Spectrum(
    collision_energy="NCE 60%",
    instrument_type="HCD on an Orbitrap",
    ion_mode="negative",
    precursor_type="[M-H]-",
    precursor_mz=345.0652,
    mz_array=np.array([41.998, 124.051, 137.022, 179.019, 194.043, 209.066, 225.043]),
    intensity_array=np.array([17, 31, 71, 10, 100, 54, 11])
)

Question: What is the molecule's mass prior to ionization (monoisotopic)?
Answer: 346.0736
Question: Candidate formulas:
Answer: C14H16ClFN2O5 (-2.0 ppm), C19H6N8 (+2.7 ppm), C15H14N4O4S (-3.2 ppm); 51 CHNOPSFCl formulas within 5 ppm
Question: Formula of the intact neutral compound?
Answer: C15H14N4O4S
Question: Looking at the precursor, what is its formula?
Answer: C15H13N4O4S-
Question: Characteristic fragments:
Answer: 41.998 = cyanate
Question: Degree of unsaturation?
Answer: 11
Question: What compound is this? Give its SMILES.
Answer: Cn1c(=O)c2nc(Sc3ccccc3C(=O)O)n(C)c2n(C)c1=O
